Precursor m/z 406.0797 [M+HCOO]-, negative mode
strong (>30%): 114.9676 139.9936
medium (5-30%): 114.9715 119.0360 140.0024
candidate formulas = C10H18ClF6N3S (+0.2 ppm), C17H19Cl2F2NO (+0.9 ppm), C16H19ClF2NO2P (+1.4 ppm), C15H17F2NO5S (+5.4 ppm); 111 CHNOPSFCl formulas within 10 ppm
formula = C15H17F2NO5S
groups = ester, amide, sulfone, methoxy, benzene ring
smiles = COC(=O)C1CCCC1NC(=O)c1ccc(S(=O)(=O)C(F)F)cc1
instrument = Bruker timsTOF Pro 2
collision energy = 60 eV
ccs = 184.6
